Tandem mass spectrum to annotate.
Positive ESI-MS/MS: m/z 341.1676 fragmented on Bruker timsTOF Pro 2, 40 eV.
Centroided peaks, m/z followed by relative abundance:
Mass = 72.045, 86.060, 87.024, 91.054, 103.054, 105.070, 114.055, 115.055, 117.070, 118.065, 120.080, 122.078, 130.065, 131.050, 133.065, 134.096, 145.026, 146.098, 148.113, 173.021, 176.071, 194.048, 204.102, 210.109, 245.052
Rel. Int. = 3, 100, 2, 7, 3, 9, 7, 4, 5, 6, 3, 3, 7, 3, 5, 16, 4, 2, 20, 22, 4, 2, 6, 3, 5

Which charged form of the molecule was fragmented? [M+H]+
Determine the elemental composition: C17H22F2N2O3
Assigned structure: CCN1C(=O)COC(C(=O)NCCC(C)(F)F)C1c1ccccc1
